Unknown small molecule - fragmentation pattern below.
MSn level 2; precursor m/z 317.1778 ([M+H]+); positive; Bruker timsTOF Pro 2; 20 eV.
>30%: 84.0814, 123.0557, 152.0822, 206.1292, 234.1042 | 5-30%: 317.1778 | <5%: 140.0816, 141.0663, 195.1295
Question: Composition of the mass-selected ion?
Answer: C17H22FN4O+
Question: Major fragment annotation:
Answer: 206.1292 C11H16N3O+; 123.0557 C6H7N2O+; 84.0814 C5H10N+
Question: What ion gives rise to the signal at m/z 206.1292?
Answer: C11H16N3O+
Question: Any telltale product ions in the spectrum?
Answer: 84.0814 = tetrahydropyridinium (piperidine type)
Question: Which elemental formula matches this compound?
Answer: C17H21FN4O
Question: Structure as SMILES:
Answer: N(c1ccc(F)cc1)C1CCN(C(=O)c2n[nH]c(C)c2C)CC1
